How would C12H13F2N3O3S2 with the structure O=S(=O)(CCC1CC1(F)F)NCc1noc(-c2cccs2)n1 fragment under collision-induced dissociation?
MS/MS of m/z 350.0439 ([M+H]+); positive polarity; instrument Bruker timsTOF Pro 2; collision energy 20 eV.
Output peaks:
85.0454 5 C5H6F+
110.9906 35
114.0723 8
153.0125 6
169.0137 3
178.0339 3
181.0309 8
182.0391 4
198.0404 45
227.9903 5
350.0442 100 C12H14F2N3O3S2+
